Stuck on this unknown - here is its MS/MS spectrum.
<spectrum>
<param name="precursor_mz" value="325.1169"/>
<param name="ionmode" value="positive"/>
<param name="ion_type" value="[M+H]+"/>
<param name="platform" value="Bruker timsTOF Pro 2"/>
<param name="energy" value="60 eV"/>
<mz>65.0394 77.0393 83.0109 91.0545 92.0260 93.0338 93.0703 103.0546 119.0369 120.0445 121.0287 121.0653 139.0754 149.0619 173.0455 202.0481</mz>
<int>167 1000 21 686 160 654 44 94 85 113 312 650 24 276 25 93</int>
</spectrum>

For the [M+H]+ case the neutral comes to 325.1169 - 1.0073 = 324.1096 Da.
61 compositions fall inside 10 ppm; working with C16H15F3N2O2 (+3.3 ppm; RDBE 9).
Product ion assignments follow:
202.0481 C9H7F3NO+, loss of C7H9NO
121.0653 C8H9O+, loss of C8H7F3N2O
121.0287 C7H5O2+, loss of C9H11F3N2
120.0445 C7H6NO+, loss of C9H10F3NO
119.0369 C7H5NO+, loss of C9H11F3NO
103.0546 C8H7+, loss of C8H9F3N2O2
93.0338 C6H5O+, loss of C10H11F3N2O
92.0260 C6H4O+, loss of C10H12F3N2O
91.0545 C7H7+, loss of C9H9F3N2O2
Which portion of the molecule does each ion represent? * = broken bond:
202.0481 *c1cccc(C(=O)N(*)CC(F)(F)F)c1
121.0653 *c1cccc(OCC)c1
121.0287 *Oc1cccc(C(*)=O)c1
93.0338 *Oc1cccc(*)c1
The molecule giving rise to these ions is CCOc1cccc(C(=O)N(CC(F)(F)F)c2ccccn2)c1 (C16H15F3N2O2).
